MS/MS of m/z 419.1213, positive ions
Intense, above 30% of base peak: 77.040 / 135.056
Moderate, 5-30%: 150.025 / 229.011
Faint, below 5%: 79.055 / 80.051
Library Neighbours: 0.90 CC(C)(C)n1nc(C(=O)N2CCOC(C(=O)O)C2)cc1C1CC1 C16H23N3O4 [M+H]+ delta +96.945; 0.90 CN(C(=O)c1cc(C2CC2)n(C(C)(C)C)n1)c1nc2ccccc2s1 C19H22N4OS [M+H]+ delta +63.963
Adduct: [M+H]+
Candidate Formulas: C19H22N4O3S2 (+1.7 ppm), C11H24ClN6O7P (+1.8 ppm), C11H23F4N2O8P (+2.9 ppm), C16H24ClFN6S2 (-8.7 ppm); 233 CHNOPSFCl formulas within 10 ppm
Formula: C19H22N4O3S2
Fragments: 150.025 C7H6N2S+, 135.056 C7H7N2O+, 77.040 C6H5+
Rdbe: 11
Smiles: CC(C)(C)n1nc(C(=O)Nc2nc3ccc(S(C)(=O)=O)cc3s2)cc1C1CC1
Name: 1-tert-butyl-5-cyclopropyl-N-(6-methanesulfonyl-1,3-benzothiazol-2-yl)-1H-pyrazole-3-carboxamide
Instrument: Bruker timsTOF Pro 2
Collision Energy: 60 eV
Ccs: 209.7
